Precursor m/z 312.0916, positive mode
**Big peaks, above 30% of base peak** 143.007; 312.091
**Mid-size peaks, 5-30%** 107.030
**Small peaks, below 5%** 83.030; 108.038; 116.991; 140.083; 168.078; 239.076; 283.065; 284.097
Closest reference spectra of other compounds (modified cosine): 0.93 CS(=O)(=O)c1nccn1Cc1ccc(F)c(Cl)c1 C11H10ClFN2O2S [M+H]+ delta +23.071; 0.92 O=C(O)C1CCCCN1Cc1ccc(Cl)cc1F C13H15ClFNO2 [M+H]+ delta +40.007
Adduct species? [M+H]+
Formula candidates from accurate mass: C9H18ClF4N3S (-0.9 ppm), C14H15ClFN3O2 (+2.1 ppm), C14H17NO5S (+5.1 ppm), C15H10FN5O2 (+7.9 ppm); 52 CHNOPSFCl formulas within 10 ppm
Determine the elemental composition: C14H15ClFN3O2
Which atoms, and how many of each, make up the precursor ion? C14H16ClFN3O2+
Write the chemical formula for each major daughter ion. 284.097 C13H16ClFN3O+, 143.007 C7H5ClF+, 108.038 C7H5F+, 107.030 C7H4F+
What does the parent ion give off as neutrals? CO (carbon monoxide) to 284.097
Q: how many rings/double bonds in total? 8
Any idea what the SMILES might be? N1CC2CN(Cc3cc(F)ccc3Cl)CCN2C(=O)C1=O
Instrument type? Bruker timsTOF Pro 2
Energy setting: 20/40/60 eV combined
Collision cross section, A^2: 170.9
